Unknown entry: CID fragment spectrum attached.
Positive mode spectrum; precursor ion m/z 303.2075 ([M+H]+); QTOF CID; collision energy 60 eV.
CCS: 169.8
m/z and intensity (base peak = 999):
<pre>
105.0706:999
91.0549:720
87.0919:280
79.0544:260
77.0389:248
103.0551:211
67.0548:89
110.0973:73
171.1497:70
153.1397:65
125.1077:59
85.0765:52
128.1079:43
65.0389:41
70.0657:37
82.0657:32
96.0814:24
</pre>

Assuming [M+H]+, what neutral mass results? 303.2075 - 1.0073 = 302.2002 Da.
Even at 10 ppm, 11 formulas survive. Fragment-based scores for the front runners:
C11H26N8S +0.4 ppm, 92%
C15H27FN2O3 -1.1 ppm, 34%
C18H26N2O2 +2.6 ppm, 100%
C11H23FN8O +7.7 ppm, 94%
C13H24F2N6 -9.4 ppm, 92%
Taking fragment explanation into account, C18H26N2O2 ranks highest (+2.6 ppm; RDBE 7).
Explaining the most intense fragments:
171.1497 C9H19N2O+, loss of C9H8O
110.0973 C7H12N+, loss of C11H15NO2
105.0706 C8H9+, loss of C10H18N2O2
103.0551 C8H7+, loss of C10H20N2O2
91.0549 C7H7+, loss of C11H20N2O2; benzyl/tropylium
87.0919 C4H11N2+, loss of C14H16O2
79.0544 C6H7+, loss of C12H20N2O2
77.0389 C6H5+, loss of C12H22N2O2; phenyl
67.0548 C5H7+, loss of C13H20N2O2
The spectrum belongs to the C18H26N2O2 compound O=C(CCc1ccccc1)N1CCN(C2CCCC2O)CC1.
